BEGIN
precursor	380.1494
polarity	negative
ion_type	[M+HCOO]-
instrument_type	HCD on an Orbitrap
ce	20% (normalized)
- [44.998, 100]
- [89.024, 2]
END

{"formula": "C16H22ClN5O", "smiles": "CC(NCC1(c2ccc(Cl)cc2)CCOCC1)c1nnnn1C"}
